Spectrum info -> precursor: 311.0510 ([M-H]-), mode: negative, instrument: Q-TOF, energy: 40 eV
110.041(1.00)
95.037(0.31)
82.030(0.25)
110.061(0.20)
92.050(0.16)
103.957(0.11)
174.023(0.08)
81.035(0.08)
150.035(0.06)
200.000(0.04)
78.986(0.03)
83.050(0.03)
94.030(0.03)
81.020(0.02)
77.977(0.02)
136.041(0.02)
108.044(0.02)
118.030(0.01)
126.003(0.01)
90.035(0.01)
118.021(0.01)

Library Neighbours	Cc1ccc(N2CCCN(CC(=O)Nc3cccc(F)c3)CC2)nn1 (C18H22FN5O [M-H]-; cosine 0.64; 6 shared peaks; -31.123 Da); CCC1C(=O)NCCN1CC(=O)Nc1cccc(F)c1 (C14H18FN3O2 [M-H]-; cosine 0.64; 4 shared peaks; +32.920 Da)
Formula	C13H13FN2O4S
Rdbe	8
Groups	amide, sulfone, benzene ring, aryl fluoride
Smiles	c1cccc(F)c1NC(=O)CS(=O)(=O)Cc1cc(C)on1
